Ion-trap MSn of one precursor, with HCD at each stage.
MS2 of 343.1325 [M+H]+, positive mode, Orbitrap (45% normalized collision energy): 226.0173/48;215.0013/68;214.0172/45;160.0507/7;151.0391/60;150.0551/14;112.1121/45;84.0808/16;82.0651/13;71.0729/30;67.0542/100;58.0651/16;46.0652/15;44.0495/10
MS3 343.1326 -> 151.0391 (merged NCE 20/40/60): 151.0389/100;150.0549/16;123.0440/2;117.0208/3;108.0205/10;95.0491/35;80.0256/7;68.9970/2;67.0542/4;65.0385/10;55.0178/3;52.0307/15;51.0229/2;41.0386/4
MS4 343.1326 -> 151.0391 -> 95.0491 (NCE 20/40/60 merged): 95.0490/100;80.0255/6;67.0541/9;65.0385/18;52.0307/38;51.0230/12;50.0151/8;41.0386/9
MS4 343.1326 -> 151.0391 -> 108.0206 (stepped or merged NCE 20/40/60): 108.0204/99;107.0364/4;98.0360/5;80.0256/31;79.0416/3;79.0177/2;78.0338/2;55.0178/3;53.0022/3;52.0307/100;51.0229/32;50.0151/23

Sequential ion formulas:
C15H23N2O5S+ -(C7H16N2O2S)-> C8H7O3+ -(C2O2)-> C6H7O+
C15H23N2O5S+ -(C7H16N2O2S)-> C8H7O3+ -(C2H3O)-> C6H4O2+
FORMULA: C15H22N2O5S
SMILES: COc1ccc(C(=O)O)c(S(=O)(=O)NCC2CC(N(C)C)C2)c1
